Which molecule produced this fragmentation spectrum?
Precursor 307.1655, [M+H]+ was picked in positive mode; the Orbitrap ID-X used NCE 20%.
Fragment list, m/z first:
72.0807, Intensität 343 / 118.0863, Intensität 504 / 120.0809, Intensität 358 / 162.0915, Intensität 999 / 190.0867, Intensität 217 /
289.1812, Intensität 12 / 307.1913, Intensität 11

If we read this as [M+H]+, the neutral should be 307.1655 - 1.0073 = 306.1582 Da.
Tolerance 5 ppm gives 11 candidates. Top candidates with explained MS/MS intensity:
C16H22N2O4 +0.9 ppm, 100%
C9H22N8O2S -1.4 ppm, 50%
C13H23FN2O5 -2.9 ppm, 35%
C11H23ClN6O2 +3.7 ppm, 35%
C10H23N6O3P +4.2 ppm, 58%
Fragment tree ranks C16H22N2O4 first (+0.9 ppm, RDBE 7).
Working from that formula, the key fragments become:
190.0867 C11H12NO2+, loss of C5H11NO2
162.0915 C10H12NO+, loss of C6H11NO3
120.0809 C8H10N+, loss of C8H13NO4; phenylalanine immonium
118.0863 C5H12NO2+, loss of C11H11NO2
72.0807 C4H10N+, loss of C12H13NO4; valine immonium
Substructure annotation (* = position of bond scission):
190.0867 *C(=O)C(Cc1ccccc1)NC(C)=O
162.0915 *C(Cc1ccccc1)NC(C)=O
120.0809 *NC(*)Cc1ccccc1
118.0863 *NC(C(=O)O)C(C)C
Chemical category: Organic acids and derivatives > Carboxylic acids and derivatives > Amino acids, peptides, and analogues
Taken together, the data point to acetyl-phenylalanylvaline (C16H22N2O4; CC(=O)NC(Cc1ccccc1)C(=O)NC(C(=O)O)C(C)C).
